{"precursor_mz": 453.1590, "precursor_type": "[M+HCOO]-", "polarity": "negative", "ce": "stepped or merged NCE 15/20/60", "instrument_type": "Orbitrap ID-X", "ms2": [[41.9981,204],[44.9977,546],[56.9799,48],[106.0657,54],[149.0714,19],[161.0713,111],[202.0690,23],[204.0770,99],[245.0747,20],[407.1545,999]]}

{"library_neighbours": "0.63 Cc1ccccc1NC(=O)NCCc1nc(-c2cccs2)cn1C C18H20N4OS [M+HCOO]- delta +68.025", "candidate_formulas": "C22H24N4O2S (-2.9 ppm), C18H20N10S (+3.6 ppm), C17H22ClFN8O (+4.6 ppm); 77 CHNOPSFCl formulas within 5 ppm", "formula": "C22H24N4O2S", "precursor_ion": "C23H25N4O4S-", "neutral_losses": "CH2O2 (formic acid from the adduct) to 407.1545", "diagnostic_ions": "41.9981 = cyanate", "smiles": "CC(C)c1ccc(-c2nc(C(=O)NCCC(=O)NCc3cccnc3)cs2)cc1"}
